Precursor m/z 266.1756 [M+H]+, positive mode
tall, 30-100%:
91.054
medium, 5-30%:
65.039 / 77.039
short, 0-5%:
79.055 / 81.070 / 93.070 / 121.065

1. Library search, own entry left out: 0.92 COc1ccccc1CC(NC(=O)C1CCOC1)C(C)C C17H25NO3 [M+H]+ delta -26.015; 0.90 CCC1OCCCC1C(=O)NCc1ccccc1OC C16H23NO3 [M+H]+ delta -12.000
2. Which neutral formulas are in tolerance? C8H23N7OS (-0.6 ppm), C15H23NO3 (+2.0 ppm), C13H25F2NS (+2.8 ppm), C13H20FN5 (-7.4 ppm); 8 CHNOPSFCl formulas within 10 ppm
3. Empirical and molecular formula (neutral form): C15H23NO3
4. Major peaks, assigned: 91.054 C7H7+; 81.070 C6H9+; 79.055 C6H7+; 77.039 C6H5+; 65.039 C5H5+
5. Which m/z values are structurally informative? 91.054 = benzyl/tropylium, 77.039 = phenyl
6. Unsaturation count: 5
7. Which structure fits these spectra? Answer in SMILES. COc1ccccc1CNC1(CCO)CCOCC1
8. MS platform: Bruker timsTOF Pro 2
9. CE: 60 eV
10. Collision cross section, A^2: 159.3
